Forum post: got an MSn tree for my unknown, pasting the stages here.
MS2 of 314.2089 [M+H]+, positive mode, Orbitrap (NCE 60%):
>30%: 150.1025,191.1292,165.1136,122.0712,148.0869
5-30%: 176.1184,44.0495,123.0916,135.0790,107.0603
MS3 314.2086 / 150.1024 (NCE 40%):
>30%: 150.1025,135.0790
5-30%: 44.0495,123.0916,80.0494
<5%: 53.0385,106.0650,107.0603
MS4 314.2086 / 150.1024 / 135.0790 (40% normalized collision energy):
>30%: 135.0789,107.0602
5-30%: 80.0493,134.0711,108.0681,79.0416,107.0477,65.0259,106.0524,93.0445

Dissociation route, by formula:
C16H24N7+, minus C8H12N4 gives C8H12N3+, minus CH3 gives C7H9N3+
Formula	C16H23N7
Name	6-[4-(6-Ethylpyrimidin-4-yl)piperazin-1-yl]-N,N-dimethylpyridazin-3-amine
Smiles	CCc1cc(N2CCN(c3ccc(N(C)C)nn3)CC2)ncn1
